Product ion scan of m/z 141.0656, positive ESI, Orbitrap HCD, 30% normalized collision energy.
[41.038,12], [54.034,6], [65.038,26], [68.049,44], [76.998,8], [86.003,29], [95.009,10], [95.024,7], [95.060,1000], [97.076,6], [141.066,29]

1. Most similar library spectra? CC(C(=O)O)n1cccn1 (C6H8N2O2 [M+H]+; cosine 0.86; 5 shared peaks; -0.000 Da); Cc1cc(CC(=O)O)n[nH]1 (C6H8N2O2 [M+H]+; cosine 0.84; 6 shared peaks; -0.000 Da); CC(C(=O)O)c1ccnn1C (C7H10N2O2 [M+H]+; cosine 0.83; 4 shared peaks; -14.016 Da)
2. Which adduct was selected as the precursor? [M+H]+
3. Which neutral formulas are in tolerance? C6H8N2O2 (-1.8 ppm)
4. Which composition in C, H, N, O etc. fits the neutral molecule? C6H8N2O2
5. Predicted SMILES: n1(CC(=O)O)cc(C)cn1
